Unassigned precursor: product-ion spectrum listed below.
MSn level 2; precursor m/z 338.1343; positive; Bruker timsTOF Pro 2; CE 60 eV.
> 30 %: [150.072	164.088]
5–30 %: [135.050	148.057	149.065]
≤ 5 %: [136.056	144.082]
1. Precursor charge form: [M+H]+
2. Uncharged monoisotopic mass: 337.1260
3. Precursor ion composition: C16H21FN3O2S+
4. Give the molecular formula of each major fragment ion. 164.088 C10H11FN+; 150.072 C9H9FN+; 148.057 C9H7FN+; 136.056 C8H7FN+
5. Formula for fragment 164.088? C10H11FN+
6. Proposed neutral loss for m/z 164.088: C6H10N2O2S
7. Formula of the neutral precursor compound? C16H20FN3O2S
8. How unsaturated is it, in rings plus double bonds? 8
9. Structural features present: aniline nitrogen, sulfonamide, benzene ring, imidazole, aryl fluoride
10. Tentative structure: CCn1cc(S(=O)(=O)N2CCCc3ccc(F)c(C)c32)nc1C
